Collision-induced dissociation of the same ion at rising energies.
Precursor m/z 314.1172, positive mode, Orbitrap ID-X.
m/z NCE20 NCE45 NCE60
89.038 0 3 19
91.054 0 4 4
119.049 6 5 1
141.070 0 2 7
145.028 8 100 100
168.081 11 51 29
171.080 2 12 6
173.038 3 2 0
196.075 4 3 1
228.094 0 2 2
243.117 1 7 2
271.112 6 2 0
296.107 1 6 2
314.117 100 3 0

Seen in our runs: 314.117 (C21H16NO2+) tops the low-energy scan, 145.028 (C9H5O2+) tops the high-energy scan.
1. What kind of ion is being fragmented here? [M+H]+
2. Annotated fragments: 168.081 C12H10N+, 145.028 C9H5O2+, 89.038 C7H5+
3. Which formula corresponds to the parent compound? C21H15NO2
4. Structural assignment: c12cccc3c(NC(=O)c4cc5ccccc5o4)ccc(c13)CC2
5. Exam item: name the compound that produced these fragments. N-(1,2-dihydro-5-acenaphthylenyl)-1-benzofuran-2-carboxamide
